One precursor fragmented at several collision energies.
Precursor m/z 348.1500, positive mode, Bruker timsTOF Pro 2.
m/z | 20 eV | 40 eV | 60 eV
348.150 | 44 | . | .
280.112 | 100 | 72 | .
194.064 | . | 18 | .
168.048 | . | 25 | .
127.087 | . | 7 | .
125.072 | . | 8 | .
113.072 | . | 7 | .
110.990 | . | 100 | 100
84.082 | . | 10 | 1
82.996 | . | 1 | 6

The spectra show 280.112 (C13H18N3O2S+) as the strongest signal at low energy, with 110.990 (C5H3OS+) taking its place at high energy.
1. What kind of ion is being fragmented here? [M+H]+
2. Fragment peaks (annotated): 280.112 C13H18N3O2S+, 194.064 C10H12NOS+, 168.048 C8H10NOS+, 110.990 C5H3OS+, 84.082 C5H10N+
3. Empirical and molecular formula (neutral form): C16H21N5O2S
4. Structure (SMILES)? O=C(NCCn1ccnc1)N1CCCN(C(=O)c2ccsc2)CC1
5. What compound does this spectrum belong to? N-[2-(1H-imidazol-1-yl)ethyl]-4-(thiophene-3-carbonyl)-1,4-diazepane-1-carboxamide
